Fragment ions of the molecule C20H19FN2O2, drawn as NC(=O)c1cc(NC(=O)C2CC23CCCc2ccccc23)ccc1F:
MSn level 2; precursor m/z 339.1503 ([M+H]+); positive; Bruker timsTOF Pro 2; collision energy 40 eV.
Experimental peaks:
abundant [>30%]:
91.0547 [C7H7+], 117.0700 [C9H9+], 128.0622 [C10H8+], 129.0702 [C10H9+], 141.0704 [C11H9+], 143.0862, 155.0858 [C12H11+], 157.0654, 157.1016 [C12H13+], 167.0863, 185.0968
less abundant [5-30%]:
112.0561 [C6H7FN+], 115.0545 [C9H7+], 165.0706, 192.0467 [C10H7FNO2+], 194.0616 [C10H9FNO2+]
CCS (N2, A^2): 192.1
